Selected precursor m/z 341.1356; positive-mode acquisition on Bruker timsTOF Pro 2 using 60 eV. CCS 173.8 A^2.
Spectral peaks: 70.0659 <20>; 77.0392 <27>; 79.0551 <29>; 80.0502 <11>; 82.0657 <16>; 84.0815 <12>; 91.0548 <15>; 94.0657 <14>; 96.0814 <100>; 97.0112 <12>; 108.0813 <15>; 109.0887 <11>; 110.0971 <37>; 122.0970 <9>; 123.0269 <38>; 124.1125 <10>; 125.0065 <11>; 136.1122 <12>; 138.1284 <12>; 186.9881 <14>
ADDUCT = [M+H]+
FORMULA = C16H24N2O2S2
SMILES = C1CNCC2CCCN(S(=O)(=O)c3ccccc3SC)C2C1
